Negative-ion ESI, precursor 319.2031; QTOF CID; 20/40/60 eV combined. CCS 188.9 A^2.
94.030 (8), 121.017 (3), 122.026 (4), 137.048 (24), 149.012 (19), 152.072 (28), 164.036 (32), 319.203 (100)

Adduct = [M-H]-
Neutral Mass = 320.2100
Formula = C18H28N2O3
Smiles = COc1cc(NC(=O)CNC2CCC(C)C(C)C2)cc(OC)c1
Name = N-(3,5-dimethoxyphenyl)-2-[(3,4-dimethylcyclohexyl)amino]acetamide
